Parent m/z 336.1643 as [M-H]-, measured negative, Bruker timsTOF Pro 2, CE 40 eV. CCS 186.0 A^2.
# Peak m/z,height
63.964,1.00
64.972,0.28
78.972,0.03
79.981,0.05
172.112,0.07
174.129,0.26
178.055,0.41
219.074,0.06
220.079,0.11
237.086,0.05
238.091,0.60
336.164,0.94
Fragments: 238.091 C12H16NO2S-, 237.086 C12H15NO2S-, 219.074 C12H13NOS-, 178.055 C6H12NO3S-, 174.129 C12H16N-, 79.981 H2NO2S-, 64.972 HO2S-, 63.964 O2S-
Formula: C18H27NO3S
Smiles: O=S(=O)(CC1CCOCC1)NC1CCCC1Cc1ccccc1
Name: N-(2-benzylcyclopentyl)-1-(oxan-4-yl)methanesulfonamide
